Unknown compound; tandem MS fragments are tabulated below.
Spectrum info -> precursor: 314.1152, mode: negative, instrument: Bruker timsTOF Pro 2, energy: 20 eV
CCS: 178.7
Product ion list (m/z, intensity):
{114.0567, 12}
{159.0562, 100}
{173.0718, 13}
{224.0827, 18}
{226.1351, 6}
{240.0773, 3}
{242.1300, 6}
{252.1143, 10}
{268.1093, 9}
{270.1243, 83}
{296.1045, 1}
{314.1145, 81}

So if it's [M-H]-, the molecule itself is 314.1152 + 1.0073 = 315.1225 Da.
My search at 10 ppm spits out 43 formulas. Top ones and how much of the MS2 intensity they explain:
C16H17N3O4 +1.8 ppm, 95%
C11H18ClN7O2 +4.5 ppm, 80%
C10H18N7O3P +5.1 ppm, 83%
C16H17N3O4 explains m/z 226.1351 as C14H16N3-, a fragment for which C10H18N7O3P has no subformula.
Best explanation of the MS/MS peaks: C16H17N3O4 (+1.8 ppm, RDBE 10).
Interpreting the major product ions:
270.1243 C15H16N3O2-, loss of carbon dioxide (CO2)
224.0827 C13H10N3O-, loss of C3H6O3
173.0718 C10H9N2O-, loss of C6H7NO3
159.0562 C9H7N2O-, loss of C7H9NO3
114.0567 C5H8NO2-, loss of C11H8N2O2
Portions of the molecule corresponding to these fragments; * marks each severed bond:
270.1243 *C1CCCN1C(=O)Cn1cnc2c(C)cccc2c1=O
173.0718 *Cn1cnc2c(C)cccc2c1=O
159.0562 *n1cnc2c(C)cccc2c1=O
114.0567 *N1CCCC1C(=O)O
Answer: C16H17N3O4, Cc1cccc2c(=O)n(CC(=O)N3CCCC3C(=O)O)cnc12
